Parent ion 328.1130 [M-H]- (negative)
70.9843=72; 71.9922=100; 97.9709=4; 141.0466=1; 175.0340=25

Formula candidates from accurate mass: C17H19N3O2S (+1.5 ppm), C12H14F3N7O (-2.8 ppm), C16H24ClNO2S (-4.1 ppm), C12H19F4N3OS (+5.4 ppm), C11H21F2N3O4S (-5.5 ppm); 52 CHNOPSFCl formulas within 10 ppm. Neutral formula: C17H19N3O2S. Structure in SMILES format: O=C(Nc1csnc1-c1ccccc1)NC1CCOC1C1CC1. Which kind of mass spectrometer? Bruker timsTOF Pro 2. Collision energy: 40 eV. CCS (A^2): 180.6.
